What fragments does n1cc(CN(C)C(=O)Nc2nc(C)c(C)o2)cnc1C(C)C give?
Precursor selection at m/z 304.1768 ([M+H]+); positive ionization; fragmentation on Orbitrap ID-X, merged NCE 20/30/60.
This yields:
    304.1770 : 24 <C15H22N5O2+>
    247.1557 : 26
    166.1340 : 100 <C9H16N3+>
    139.0502 : 47 <C6H7N2O2+>
    137.1074 : 52 <C8H13N2+>
    135.0918 : 64 <C8H11N2+>
    108.0805 : 19
    68.0492 : 47 <C4H6N+>
